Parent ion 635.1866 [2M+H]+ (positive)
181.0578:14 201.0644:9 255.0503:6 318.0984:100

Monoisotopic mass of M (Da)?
317.0900
Formula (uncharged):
C12H11F4N5O
rdbe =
8
MS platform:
Bruker timsTOF Pro 2
Energy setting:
40 eV
CCS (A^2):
236.0
